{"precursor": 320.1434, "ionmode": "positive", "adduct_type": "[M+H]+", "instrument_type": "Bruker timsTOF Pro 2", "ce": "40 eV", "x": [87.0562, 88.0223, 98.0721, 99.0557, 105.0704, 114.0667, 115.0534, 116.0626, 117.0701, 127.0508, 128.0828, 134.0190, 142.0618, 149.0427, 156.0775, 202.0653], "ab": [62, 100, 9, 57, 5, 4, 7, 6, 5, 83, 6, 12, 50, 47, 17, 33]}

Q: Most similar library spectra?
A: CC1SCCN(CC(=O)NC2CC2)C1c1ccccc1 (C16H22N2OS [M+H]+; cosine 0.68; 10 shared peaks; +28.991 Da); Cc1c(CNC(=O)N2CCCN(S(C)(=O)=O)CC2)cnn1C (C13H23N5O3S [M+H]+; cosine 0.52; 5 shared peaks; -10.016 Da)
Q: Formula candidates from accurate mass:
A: C14H15F2N7 (+1.3 ppm), C16H21N3O2S (+2.1 ppm), C9H18FN9OS (+7.0 ppm); 43 CHNOPSFCl formulas within 10 ppm
Q: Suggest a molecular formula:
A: C16H21N3O2S
Q: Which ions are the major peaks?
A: 156.0775 C6H10N3O2+; 149.0427 C9H9S+; 142.0618 C5H8N3O2+; 134.0190 C8H6S+; 127.0508 C5H7N2O2+; 99.0557 C4H7N2O+; 88.0223 C3H6NS+; 87.0562 C3H7N2O+
Q: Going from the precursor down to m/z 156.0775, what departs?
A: C10H12S
Q: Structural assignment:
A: CC1SCCN(CC(=O)N2CCNC2=O)C1c1ccccc1
